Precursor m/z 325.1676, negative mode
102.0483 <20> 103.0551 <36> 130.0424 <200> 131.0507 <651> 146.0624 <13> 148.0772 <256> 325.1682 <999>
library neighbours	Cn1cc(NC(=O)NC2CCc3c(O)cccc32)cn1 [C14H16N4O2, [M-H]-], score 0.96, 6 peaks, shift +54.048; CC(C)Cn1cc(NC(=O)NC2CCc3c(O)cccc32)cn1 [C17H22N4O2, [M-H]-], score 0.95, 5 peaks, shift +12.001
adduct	[M-H]-
formula	C18H22N4O2
fragments	148.0772 C9H10NO-, 131.0507 C9H7O-, 130.0424 C7H4N3-, 103.0551 C8H7-
groups	phenol; urea; benzene ring; pyridine
smiles	CN(C)c1cccc(CNC(=O)NC2CCc3c(O)cccc32)n1
instrument	Bruker timsTOF Pro 2
collision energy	stepped 20/40/60 eV
ccs	175.0
